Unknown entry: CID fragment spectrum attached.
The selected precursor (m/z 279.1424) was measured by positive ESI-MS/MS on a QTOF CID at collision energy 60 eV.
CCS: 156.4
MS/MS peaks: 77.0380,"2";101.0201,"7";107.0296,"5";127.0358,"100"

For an [M+H]+ ion, the uncharged species has mass 279.1424 - 1.0073 = 278.1351 Da.
Within 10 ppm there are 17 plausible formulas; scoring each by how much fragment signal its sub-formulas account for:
C9H14N10O -0.3 ppm, 95%
C11H17F3N4O -1.2 ppm, 95%
C14H16F2N4 +3.0 ppm, 100%
C11H20F2N4S -9.2 ppm, 95%
C13H18N4O3 -9.9 ppm, 95%
No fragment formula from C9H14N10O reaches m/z 107.0296, yet C14H16F2N4 explains it as C7H4F+.
Most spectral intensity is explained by C14H16F2N4; it sits at +3.0 ppm with RDBE 8.
Annotated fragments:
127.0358 C7H5F2+, loss of C7H12N4
107.0296 C7H4F+, loss of C7H13FN4
Which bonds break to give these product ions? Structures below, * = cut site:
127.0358 *Cc1c(F)cccc1F
The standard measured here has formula C14H16F2N4 and structure Fc1cccc(F)c1CN1CCCCC1c1nc[nH]n1.
